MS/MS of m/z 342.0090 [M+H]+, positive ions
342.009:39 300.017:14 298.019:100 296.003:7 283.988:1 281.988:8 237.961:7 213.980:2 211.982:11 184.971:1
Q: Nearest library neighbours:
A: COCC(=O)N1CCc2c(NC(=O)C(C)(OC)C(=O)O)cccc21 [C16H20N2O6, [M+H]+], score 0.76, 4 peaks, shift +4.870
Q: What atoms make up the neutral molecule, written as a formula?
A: C12H12BrN3O4
Q: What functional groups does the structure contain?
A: carboxylic acid; amide; methoxy; pyridine; imidazole; aryl bromide
Q: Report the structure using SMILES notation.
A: COC(C)(C(=O)O)C(=O)Nc1cnc2cc(Br)ccn12
Q: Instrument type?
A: Bruker timsTOF Pro 2
Q: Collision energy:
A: 20 eV
Q: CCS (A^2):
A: 168.6
